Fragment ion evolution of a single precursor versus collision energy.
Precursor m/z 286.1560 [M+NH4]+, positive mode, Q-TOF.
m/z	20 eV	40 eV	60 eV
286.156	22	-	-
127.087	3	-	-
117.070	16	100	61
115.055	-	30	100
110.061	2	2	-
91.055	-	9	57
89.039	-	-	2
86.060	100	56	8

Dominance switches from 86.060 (C4H8NO+) to 115.055 (C6H8FO+) across the collision energy range.
1. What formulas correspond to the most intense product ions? 115.055 C6H8FO+, 91.055 C7H7+, 86.060 C4H8NO+
2. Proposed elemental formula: C13H17FN2O3
3. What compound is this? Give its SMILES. O(C)c1cc(C(=O)N2CCC(N)C2)c(F)cc1OC
